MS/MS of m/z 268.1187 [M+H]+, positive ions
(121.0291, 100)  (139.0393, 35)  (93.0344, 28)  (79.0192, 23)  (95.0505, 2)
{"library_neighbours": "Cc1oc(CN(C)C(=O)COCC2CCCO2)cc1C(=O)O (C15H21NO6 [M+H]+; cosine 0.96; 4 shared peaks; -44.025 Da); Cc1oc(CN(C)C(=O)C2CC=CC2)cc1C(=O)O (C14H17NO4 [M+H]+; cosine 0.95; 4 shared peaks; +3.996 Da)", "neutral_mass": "267.1107", "formula": "C13H17NO5", "smiles": "Cc1oc(CN(C)C(=O)C2CCCO2)cc1C(=O)O", "name": "2-methyl-5-{[N-methyl-1-(oxolan-2-yl)formamido]methyl}furan-3-carboxylic acid", "instrument": "Bruker timsTOF Pro 2", "collision_energy": "60 eV", "ccs": "161.7"}
